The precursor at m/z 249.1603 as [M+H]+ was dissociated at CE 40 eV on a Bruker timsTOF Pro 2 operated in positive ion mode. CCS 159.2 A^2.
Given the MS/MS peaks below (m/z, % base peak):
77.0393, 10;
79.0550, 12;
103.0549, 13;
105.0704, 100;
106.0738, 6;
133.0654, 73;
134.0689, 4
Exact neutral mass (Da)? 248.1525. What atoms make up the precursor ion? C14H21N2O2+. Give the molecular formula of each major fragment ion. 133.0654 C9H9O+, 105.0704 C8H9+, 103.0549 C8H7+, 77.0393 C6H5+. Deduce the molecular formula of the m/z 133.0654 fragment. C9H9O+. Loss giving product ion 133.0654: C5H12N2O. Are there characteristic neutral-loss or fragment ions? 77.0393 = phenyl. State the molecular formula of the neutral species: C14H20N2O2. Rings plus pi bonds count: 6. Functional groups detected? amide, primary amine, benzene ring, morpholine. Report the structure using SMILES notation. Cc1ccc(C)c(C(=O)N2CCOC(CN)C2)c1.
